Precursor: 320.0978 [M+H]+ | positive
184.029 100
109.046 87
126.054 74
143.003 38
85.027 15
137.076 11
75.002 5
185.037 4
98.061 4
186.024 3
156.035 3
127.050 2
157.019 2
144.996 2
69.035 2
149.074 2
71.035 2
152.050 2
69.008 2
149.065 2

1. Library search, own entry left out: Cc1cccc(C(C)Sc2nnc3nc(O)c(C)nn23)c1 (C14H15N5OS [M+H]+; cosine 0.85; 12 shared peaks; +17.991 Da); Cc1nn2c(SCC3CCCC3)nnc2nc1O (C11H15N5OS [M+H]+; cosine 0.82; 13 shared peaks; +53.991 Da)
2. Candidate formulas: C8H22ClN5O2S2 (+0.6 ppm), C14H14FN5OS (+0.7 ppm), C11H15F2N5O2S (-2.9 ppm), C19H11F2N3 (-5.0 ppm); 56 CHNOPSFCl formulas within 10 ppm
3. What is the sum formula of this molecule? C14H14FN5OS
4. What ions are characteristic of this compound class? 109.046 = fluorobenzyl
5. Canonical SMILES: CCC(Sc1nnc2nc(O)c(C)nn12)c1ccc(F)cc1
6. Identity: 3-{[1-(4-fluorophenyl)propyl]sulfanyl}-6-methyl-[1,2,4]triazolo[4,3-b][1,2,4]triazin-7-ol
7. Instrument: Bruker timsTOF Pro 2
8. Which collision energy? 40 eV
9. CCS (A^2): 169.5
